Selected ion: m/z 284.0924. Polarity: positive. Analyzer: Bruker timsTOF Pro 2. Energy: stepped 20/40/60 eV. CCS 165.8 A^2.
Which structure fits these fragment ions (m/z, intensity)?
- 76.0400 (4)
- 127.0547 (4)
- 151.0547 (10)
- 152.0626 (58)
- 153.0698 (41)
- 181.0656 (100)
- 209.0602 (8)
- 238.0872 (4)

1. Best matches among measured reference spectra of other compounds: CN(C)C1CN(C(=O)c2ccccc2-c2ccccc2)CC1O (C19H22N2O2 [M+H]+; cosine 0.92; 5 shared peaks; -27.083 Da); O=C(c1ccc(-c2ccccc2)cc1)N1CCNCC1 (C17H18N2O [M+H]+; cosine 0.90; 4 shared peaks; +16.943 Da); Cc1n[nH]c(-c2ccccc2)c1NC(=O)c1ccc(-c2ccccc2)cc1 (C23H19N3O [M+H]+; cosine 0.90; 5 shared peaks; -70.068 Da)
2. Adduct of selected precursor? [M+H]+
3. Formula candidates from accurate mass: C16H13NO4 (+2.4 ppm), C8H17N3O6S (+4.7 ppm), C9H15F6NS (+7.7 ppm); 33 CHNOPSFCl formulas within 10 ppm
4. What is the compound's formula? C16H13NO4
5. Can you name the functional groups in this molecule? carboxylic acid; amide; benzene ring; furan
6. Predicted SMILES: O=C(O)CNC(=O)Cc1cc2c(ccc3ccccc32)o1
